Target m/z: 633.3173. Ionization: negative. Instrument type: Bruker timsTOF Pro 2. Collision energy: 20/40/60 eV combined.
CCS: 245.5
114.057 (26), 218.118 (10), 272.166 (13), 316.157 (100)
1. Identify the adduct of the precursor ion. [2M-H]-
2. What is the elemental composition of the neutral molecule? C18H23NO4
3. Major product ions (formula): 316.157 C18H22NO4-; 272.166 C17H22NO2-; 218.118 C13H16NO2-; 114.057 C5H8NO2-
4. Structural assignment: COc1ccc2c(c1)CCCC2CC(=O)N1CCC(C(=O)O)C1
